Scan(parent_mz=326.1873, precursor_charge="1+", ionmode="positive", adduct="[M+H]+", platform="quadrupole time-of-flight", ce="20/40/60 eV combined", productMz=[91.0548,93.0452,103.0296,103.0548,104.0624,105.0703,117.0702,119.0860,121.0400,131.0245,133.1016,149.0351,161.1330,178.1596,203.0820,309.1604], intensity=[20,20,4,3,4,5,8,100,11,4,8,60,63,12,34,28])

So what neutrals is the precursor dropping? H3N (ammonia) to 309.1604. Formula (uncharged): C19H23N3O2. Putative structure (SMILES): c1cc(C(C)(C)CNC(=O)c2cccnc2C(N)=O)ccc1CC. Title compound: N3-[2-(4-ethylphenyl)-2-methylpropyl]pyridine-2,3-dicarboxamide.
